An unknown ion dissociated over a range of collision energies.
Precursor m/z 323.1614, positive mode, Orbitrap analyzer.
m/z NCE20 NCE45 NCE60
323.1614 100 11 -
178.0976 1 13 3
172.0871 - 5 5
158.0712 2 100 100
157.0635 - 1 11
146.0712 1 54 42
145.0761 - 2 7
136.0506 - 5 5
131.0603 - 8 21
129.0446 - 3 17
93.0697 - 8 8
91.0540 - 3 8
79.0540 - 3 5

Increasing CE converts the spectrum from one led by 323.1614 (C17H19N6O+) to one led by 158.0712 (C9H8N3+).
ADDUCT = [M+H]+
FRAGMENTS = 178.0976 C9H12N3O+; 158.0712 C9H8N3+; 157.0635 C9H7N3+; 146.0712 C8H8N3+; 131.0603 C8H7N2+; 129.0446 C8H5N2+
FORMULA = C17H18N6O
SMILES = O=c1[nH]nc(C2C(C3CC3)CCN2c2ncnc3ccccc23)[nH]1
NAME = 3-[3-cyclopropyl-1-(quinazolin-4-yl)pyrrolidin-2-yl]-4,5-dihydro-1H-1,2,4-triazol-5-one
